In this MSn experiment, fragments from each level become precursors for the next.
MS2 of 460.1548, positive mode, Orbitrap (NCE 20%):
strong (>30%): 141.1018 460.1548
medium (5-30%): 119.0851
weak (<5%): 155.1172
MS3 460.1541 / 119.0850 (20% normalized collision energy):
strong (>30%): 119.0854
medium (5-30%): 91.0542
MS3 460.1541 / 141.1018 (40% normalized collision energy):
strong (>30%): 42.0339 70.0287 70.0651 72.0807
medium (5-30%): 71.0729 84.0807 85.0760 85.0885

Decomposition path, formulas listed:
C22H24ClFN5O3+, minus C15H11ClFN3O2 gives C7H13N2O+
Adduct: [M+H]+
Formula: C22H23ClFN5O3
Smiles: COc1cc2ncnc(Nc3cccc(Cl)c3F)c2cc1OC(=O)N1CCN(C)CC1C
